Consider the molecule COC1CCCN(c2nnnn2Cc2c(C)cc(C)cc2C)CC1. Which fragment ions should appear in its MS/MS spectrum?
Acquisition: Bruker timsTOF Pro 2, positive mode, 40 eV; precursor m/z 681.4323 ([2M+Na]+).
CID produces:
133.1015 46 C10H13+
134.1028 23
197.1069 35
275.2118 50
297.1932 59
324.2057 336
352.2113 999 C18H27N5NaO+
